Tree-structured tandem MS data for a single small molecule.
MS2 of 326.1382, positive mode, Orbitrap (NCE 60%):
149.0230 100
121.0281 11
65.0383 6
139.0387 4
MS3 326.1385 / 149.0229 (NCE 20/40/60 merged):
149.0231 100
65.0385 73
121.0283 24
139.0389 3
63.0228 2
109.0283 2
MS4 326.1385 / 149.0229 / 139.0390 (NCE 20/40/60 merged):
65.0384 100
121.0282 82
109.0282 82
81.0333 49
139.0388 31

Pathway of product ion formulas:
C19H20NO4+, minus C11H15NO gives C8H5O3+
ADDUCT: [M+H]+
FORMULA: C19H19NO4
SMILES: CN(CC1Cc2ccccc2CO1)C(=O)c1ccc2c(c1)OCO2
